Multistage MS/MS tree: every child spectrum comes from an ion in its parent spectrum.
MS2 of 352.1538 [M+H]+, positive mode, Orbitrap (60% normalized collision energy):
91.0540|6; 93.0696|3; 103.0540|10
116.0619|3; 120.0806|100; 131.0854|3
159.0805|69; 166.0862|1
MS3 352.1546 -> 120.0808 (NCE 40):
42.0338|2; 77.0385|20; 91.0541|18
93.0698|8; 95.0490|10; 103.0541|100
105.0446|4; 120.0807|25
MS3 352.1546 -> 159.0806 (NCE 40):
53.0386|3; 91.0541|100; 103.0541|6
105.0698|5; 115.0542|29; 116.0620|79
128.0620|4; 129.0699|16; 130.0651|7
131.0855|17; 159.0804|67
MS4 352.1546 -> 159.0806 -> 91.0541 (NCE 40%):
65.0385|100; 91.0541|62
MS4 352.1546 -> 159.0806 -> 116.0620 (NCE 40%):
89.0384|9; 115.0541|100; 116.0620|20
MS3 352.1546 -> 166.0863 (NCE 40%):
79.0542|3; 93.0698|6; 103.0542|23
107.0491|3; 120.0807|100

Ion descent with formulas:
C21H22NO4+ -(C13H12O4)-> C8H10N+
C21H22NO4+ -(C10H11NO3)-> C11H11O+ -(C4H4O)-> C7H7+
C21H22NO4+ -(C10H11NO3)-> C11H11O+ -(C2H3O)-> C9H8+
C21H22NO4+ -(C12H10O2)-> C9H12NO2+
1. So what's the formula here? C21H21NO4
2. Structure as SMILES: Cc1cc2occ(CC(=O)NC(Cc3ccccc3)C(=O)O)c2cc1C
